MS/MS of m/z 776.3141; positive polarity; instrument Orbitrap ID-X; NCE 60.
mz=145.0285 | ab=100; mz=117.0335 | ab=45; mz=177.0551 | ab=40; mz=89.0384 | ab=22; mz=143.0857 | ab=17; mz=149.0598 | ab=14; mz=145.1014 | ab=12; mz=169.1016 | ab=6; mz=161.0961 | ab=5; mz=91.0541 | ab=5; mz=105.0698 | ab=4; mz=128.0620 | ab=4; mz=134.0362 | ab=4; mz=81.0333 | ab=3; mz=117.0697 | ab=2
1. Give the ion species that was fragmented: [M+NH4]+
2. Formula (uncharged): C38H46O16
3. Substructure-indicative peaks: 177.0551 = feruloyl acylium, 91.0541 = benzyl/tropylium
4. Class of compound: Organooxygen compounds / Carbohydrates and carbohydrate conjugates
5. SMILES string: COc1cc(C=CC(=O)OC2CC(OC(C)=O)C(OC(C)=O)C3C2CCC2C(=O)OC(c4ccoc4)CC23C)ccc1OC1OC(CO)C(O)C(O)C1O
